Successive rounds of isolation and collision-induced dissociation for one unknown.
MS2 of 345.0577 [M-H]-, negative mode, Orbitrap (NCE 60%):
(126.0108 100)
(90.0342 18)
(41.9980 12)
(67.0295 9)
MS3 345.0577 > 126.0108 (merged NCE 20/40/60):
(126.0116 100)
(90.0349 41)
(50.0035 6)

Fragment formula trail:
C16H14ClN4OS- -(C10H9N3OS)-> C6H5ClN-
Question: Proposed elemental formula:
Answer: C16H15ClN4OS
Question: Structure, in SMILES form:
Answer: c1ccnn1C(CNC(=O)Nc1ccccc1Cl)c1ccsc1
Question: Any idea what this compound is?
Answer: 1-(2-chlorophenyl)-3-[2-(1H-pyrazol-1-yl)-2-(thiophen-3-yl)ethyl]urea
